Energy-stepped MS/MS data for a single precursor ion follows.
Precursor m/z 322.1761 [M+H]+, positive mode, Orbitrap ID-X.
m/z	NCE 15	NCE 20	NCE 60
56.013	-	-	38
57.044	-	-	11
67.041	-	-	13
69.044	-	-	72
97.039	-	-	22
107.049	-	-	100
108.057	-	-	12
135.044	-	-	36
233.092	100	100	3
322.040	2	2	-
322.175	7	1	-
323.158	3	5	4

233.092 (C12H13N2O3+) is most intense at low collision energy but is overtaken by 107.049 (C7H7O+) at high collision energy.
Peak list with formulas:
233.092 C12H13N2O3+; 135.044 C8H7O2+; 107.049 C7H7O+; 97.039 C4H5N2O+; 69.044 C3H5N2+; 67.041 C4H5N+; 57.044 C2H5N2+
Chemical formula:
C16H23N3O4
Structural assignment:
COc1cc(CNC(C)(C)CO)ccc1OCc1nc(C)no1
